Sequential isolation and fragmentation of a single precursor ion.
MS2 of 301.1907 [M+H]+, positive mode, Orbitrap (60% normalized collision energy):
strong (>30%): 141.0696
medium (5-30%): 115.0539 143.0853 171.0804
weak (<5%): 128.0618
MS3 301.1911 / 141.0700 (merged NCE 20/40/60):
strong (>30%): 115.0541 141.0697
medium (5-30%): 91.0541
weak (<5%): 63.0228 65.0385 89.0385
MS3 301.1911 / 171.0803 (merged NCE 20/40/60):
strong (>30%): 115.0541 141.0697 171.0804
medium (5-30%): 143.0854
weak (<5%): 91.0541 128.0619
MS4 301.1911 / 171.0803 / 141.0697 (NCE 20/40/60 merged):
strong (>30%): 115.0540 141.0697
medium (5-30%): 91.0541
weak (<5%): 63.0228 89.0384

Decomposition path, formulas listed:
C18H25N2O2+, minus C7H16N2O2 gives C11H9+
C18H25N2O2+, minus C6H14N2O gives C12H11O+, minus CH2O gives C11H9+
{"formula": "C18H24N2O2", "smiles": "COc1ccc2ccccc2c1CNCCN1CCOCC1"}
